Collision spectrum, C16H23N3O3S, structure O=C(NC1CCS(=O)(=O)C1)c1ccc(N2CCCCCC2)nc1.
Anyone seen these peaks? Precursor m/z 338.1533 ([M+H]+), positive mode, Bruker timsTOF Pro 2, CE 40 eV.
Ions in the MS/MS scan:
intense, > 30 %: m/z 203.1187 / 246.1609 / 338.1537
moderate, 5–30 %: m/z 121.0403 / 133.0405 / 176.0825 / 220.1455 / 268.0754
